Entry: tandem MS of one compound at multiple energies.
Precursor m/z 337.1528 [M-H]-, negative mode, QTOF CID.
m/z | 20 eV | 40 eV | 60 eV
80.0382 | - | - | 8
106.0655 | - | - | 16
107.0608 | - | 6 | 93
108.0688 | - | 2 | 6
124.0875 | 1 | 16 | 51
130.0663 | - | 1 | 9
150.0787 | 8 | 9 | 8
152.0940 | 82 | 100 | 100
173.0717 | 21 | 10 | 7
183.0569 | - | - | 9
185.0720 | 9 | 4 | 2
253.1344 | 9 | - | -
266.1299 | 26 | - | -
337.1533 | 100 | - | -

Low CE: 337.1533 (C16H17N8O-) most intense. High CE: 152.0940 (C6H10N5-) most intense.
Formula: C16H18N8O
Smiles: Cc1cccc(-n2cc(C(=O)N3CCCC(c4nnn[nH]4)C3)nn2)c1
